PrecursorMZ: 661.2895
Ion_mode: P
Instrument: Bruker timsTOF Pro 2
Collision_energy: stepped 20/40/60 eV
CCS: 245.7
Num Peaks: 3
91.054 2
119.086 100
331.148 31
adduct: [2M+H]+
formula: C18H22N2O2S
smiles: Cc1ccc(CNc2cccc(S(=O)(=O)NC3CC3)c2)cc1C
